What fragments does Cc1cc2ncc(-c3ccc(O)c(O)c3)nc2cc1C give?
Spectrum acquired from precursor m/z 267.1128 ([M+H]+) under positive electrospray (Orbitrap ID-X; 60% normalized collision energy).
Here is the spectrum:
65.039 8
103.054 42
105.070 11
130.065 35
157.076 100
175.087 19
196.100 43
206.084 16
209.108 10
211.123 64
221.108 46
267.113 35
